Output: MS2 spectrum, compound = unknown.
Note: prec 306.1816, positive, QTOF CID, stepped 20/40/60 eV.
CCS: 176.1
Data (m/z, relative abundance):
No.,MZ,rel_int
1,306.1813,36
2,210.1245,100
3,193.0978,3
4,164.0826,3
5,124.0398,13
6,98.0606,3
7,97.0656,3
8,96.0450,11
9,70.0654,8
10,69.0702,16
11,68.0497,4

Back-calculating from [M+H]+, 306.1816 - 1.0073 yields a neutral mass of 305.1743 Da.
The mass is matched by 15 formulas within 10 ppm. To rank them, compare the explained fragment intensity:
C16H23N3O3 +1.3 ppm, 100%
C9H20FN9O2 +6.3 ppm, 100%
C9H23N9OS -1.0 ppm, 98%
C11H24ClN7O +4.1 ppm, 98%
Tied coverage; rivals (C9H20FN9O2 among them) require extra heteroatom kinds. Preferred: C16H23N3O3, +1.3 ppm, RDBE 7.
Interpreting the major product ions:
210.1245 C10H16N3O2+, loss of C6H8O
124.0398 C6H6NO2+, loss of C10H18N2O
97.0656 C6H9O+, loss of C10H15N3O2
96.0450 C5H6NO+, loss of C11H18N2O2
70.0654 C4H8N+, loss of C12H16N2O3; pyrrolinium (proline/pyrrolidine immonium)
69.0702 C5H9+, loss of C11H15N3O3
68.0497 C4H6N+, loss of C12H18N2O3
Substructures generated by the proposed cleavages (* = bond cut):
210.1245 *N1CCC(NC(=O)c2oc(C)nc2C)C1
124.0398 *C(=O)c1oc(C)nc1C
97.0656 *C(=O)C1CCCC1
96.0450 *c1oc(C)nc1C
Spectrum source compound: Cc1nc(C)c(C(=O)NC2CCN(C(=O)C3CCCC3)C2)o1, C16H23N3O3.
